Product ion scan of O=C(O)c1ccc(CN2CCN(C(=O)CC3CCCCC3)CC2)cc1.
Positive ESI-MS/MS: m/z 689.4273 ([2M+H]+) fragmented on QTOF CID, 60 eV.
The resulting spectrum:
major [above 30% of base peak]: 221.129 [C12H17N2O2+]
moderate [5-30%]: 97.103 [C7H13+], 125.095 [C8H13O+], 302.178, 345.216 [C20H29N2O3+]
minor [below 5%]: 219.113 [C12H15N2O2+]
Ion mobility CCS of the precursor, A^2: 276.9
